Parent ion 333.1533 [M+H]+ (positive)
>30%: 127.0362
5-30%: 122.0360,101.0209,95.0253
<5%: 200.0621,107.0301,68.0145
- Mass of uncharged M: 332.1449
- What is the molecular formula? C17H18F2N4O
- How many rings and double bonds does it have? 10
- Structural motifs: amide; benzene ring; pyrimidine; aryl fluoride
- Please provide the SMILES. N(Cc1c(F)cccc1F)(C(=O)c1cncnc1N)C1CCCC1
- MS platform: Bruker timsTOF Pro 2
- Energy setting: 60 eV
- CCS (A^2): 174.5
